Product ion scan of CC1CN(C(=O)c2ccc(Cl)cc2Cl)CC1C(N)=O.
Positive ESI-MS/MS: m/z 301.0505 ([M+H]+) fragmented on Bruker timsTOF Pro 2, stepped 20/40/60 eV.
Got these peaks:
172.9574 ... 100 "C7H3Cl2O+"
144.9616 ... 29 "C6H3Cl2+"
301.0513 ... 14 "C13H15Cl2N2O2+"
108.9847 ... 11 "C6H2Cl+"
284.0243 ... 10 "C13H12Cl2NO2+"
CCS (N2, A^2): 163.2
